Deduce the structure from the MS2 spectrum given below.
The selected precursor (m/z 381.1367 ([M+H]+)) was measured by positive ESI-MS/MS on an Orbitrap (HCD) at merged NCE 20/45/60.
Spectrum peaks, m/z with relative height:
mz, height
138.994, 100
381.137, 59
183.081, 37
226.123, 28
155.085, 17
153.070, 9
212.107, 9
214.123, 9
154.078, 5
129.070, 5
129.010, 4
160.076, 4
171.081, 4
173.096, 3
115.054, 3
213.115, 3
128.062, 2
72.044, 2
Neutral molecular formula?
C22H21ClN2O2
Structural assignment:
O=C(c1ccc(Cl)cc1)N1CCC(=Cc2ccc(C3=NCCO3)cc2)CC1
